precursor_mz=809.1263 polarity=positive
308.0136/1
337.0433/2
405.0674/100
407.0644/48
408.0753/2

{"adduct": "[2M+H]+", "neutral_mass": "404.0598", "formula": "C19H17ClN2O4S", "instrument": "Bruker timsTOF Pro 2", "collision_energy": "20 eV", "ccs": "262.6"}
